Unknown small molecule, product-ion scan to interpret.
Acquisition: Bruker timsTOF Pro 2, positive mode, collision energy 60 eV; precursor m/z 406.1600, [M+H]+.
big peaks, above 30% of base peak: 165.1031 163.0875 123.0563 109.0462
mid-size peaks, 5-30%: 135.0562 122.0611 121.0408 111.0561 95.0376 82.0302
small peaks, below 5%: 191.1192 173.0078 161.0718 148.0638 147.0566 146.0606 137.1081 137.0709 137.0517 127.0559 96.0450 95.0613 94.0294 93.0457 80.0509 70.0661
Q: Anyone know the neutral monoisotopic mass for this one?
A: 405.1522
Q: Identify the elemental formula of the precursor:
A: C20H25FN3O3S+
Q: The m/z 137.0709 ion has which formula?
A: C7H9N2O+
Q: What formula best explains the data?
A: C20H24FN3O3S
Q: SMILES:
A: O=S(=O)(c1ccc(C)c(F)c1)N1CCC(Oc2cccnc2N2CCCC2)C1
